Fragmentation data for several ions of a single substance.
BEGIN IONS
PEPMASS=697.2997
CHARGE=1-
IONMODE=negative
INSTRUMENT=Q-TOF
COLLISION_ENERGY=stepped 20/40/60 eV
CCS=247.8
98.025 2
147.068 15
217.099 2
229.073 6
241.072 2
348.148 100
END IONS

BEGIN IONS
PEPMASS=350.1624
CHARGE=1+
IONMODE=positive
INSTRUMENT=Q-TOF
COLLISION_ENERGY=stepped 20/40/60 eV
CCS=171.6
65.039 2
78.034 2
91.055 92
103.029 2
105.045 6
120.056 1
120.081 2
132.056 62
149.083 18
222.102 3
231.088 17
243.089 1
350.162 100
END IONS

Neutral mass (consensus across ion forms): 349.1535 from 697.2997 as [2M-H]-, 349.1551 from 350.1624 as [M+H]+
Formula	C19H19N5O2
Fragments	from the [M+H]+ precursor, 231.088 C11H11N4O2+; 149.083 C7H9N4+; 132.056 C7H6N3+; 105.045 C6H5N2+; 91.055 C7H7+
Smiles	O=C(NCc1nc2cccnc2[nH]1)C1CC(=O)N(Cc2ccccc2)C1
Name	1-benzyl-N-({3H-imidazo[4,5-b]pyridin-2-yl}methyl)-5-oxopyrrolidine-3-carboxamide
